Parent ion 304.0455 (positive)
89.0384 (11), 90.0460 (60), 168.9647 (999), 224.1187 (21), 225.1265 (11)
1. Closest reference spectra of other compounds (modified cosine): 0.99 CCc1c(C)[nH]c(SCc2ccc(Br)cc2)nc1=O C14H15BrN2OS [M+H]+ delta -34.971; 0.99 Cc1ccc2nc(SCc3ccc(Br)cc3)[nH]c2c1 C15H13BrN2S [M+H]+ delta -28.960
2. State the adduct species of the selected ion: [M+H]+
3. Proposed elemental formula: C14H14BrN3
4. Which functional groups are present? benzene ring, pyrimidine, aryl bromide
5. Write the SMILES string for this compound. Brc1ccc(CNc2cc(C3CC3)ncn2)cc1
6. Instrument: Orbitrap ID-X
7. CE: 60% (normalized)
